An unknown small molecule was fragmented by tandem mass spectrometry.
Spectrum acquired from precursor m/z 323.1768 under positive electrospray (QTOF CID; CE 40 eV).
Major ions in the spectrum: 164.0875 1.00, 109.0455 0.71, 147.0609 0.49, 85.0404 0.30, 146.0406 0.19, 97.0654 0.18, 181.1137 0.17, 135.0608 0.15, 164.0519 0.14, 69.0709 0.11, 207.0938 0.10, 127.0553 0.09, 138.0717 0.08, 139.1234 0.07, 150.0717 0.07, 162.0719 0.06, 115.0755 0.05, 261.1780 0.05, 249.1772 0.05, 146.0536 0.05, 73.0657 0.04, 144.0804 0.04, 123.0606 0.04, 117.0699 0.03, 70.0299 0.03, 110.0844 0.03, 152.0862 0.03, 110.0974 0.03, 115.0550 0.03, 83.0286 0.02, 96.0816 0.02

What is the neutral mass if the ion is [M+H]+? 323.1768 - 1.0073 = 322.1695 Da.
For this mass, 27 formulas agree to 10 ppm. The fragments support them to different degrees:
C17H23FN2O3 +0.8 ppm, 99%
C17H26N2O2S -6.1 ppm, 61%
C12H26N4O4S +6.4 ppm, 58%
C15H20F2N6 -6.9 ppm, 80%
C13H19FN8O +9.1 ppm, 95%
Peak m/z 261.1780 is consistent with C16H22FN2+, a subformula of C17H23FN2O3 but not of C13H19FN8O.
Final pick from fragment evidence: C17H23FN2O3, at +0.8 ppm, RDBE 7.
Fragment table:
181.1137 C10H14FN2+, loss of C7H10O3
164.0875 C10H11FN+, loss of C7H13NO3
164.0519 C9H7FNO+, loss of C8H17NO2
147.0609 C10H8F+, loss of C7H16N2O3
146.0406 C9H5FN+, loss of C8H19NO3
135.0608 C9H8F+, loss of C8H16N2O3
109.0455 C7H6F+, loss of C10H18N2O3; fluorobenzyl
97.0654 C6H9O+, loss of C11H15FN2O2
85.0404 C3H5N2O+, loss of C14H19FO2
Result: rac-2-[(3R,4S)-3-amino-4-(2-fluorophenyl)pyrrolidine-1-carbonyl]-2-ethylbutanoic acid | C17H23FN2O3 | CCC(CC)(C(=O)O)C(=O)N1CC(N)C(c2ccccc2F)C1
FYI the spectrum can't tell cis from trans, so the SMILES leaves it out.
